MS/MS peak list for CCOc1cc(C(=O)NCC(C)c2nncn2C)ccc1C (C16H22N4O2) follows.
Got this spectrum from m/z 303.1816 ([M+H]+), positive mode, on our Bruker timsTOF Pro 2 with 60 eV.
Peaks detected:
big peaks (over 30%): m/z 77.0395 [C6H5+] 79.0553 [C6H7+] 91.0548 [C7H7+] 107.0497 [C7H7O+]
mid-size peaks (5 to 30%): m/z 105.0337 [C7H5O+] 105.0708 [C8H9+] 106.0422 [C5H4N3+] 115.0549 [C9H7+] 120.0576 [C6H6N3+] 124.0874 [C6H10N3+] 135.0448 [C8H7O2+] 135.0809 [C9H11O+] 163.0762 [C10H11O2+]
small peaks (up to 5%): m/z 83.0617
